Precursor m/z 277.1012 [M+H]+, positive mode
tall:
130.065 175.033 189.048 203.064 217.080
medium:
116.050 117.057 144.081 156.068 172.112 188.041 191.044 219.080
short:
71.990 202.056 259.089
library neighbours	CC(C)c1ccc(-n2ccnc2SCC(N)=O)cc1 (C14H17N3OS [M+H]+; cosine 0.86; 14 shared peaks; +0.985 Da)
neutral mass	276.0932
candidate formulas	C14H16N2O2S (+2.4 ppm), C13H21ClO2S (-4.2 ppm), C16H17ClO2 (+8.0 ppm), C8H16ClF3N4O (-9.2 ppm); 36 CHNOPSFCl formulas within 10 ppm
formula	C14H16N2O2S
precursor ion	C14H17N2O2S+
fragments	259.089 C14H15N2OS+; 217.080 C12H13N2S+; 203.064 C11H11N2S+; 202.056 C11H10N2S+; 189.048 C10H9N2S+; 188.041 C10H8N2S+; 175.033 C9H7N2S+
smiles	CC(C)c1ccc(-n2ccnc2SCC(=O)O)cc1
instrument	Bruker timsTOF Pro 2
collision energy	40 eV
ccs	165.8
